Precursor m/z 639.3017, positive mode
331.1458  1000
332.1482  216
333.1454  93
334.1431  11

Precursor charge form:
[2M+Na]+
Exact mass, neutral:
308.1558
Which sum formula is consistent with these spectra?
C16H24N2O2S
Give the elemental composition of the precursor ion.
C32H48N4NaO4S2+
Instrument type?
Bruker timsTOF Pro 2
Which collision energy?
60 eV
CCS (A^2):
254.2
